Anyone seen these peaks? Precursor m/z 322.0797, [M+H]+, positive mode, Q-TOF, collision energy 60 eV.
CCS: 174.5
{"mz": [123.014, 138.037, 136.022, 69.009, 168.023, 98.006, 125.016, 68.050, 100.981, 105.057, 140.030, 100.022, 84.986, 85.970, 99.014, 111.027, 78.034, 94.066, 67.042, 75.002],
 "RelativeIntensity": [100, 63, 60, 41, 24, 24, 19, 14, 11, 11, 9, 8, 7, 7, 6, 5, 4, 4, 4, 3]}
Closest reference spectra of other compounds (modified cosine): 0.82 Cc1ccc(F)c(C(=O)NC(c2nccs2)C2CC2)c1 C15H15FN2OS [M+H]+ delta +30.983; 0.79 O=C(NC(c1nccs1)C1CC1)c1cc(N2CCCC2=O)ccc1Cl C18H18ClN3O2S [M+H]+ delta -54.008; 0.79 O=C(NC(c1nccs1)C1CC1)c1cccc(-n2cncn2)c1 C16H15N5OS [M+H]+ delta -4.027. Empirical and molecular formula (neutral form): C13H15N5OS2. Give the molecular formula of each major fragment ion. 168.023 C6H6N3OS+, 138.037 C7H8NS+, 136.022 C7H6NS+, 125.016 C5H5N2S+, 123.014 C6H5NS+, 100.022 C4H6NS+, 98.006 C4H4NS+, 68.050 C4H6N+. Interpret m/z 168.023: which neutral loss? C7H10N2S. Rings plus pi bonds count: 9. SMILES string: O=C(Nc1nnc(C2CC2)s1)NC(c1nccs1)C1CC1. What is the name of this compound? 3-[cyclopropyl(1,3-thiazol-2-yl)methyl]-1-(5-cyclopropyl-1,3,4-thiadiazol-2-yl)urea.
